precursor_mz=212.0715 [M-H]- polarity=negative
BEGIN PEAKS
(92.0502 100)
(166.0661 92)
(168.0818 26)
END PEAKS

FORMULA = C13H11NO2
CLASS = Benzenoids > Benzene and substituted derivatives > Benzoic acids and derivatives
SMILES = O=C(O)c1ccccc1Nc1ccccc1
NAME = N-phenylanthranilic acid
INSTRUMENT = Orbitrap ID-X
COLLISION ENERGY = NCE 60
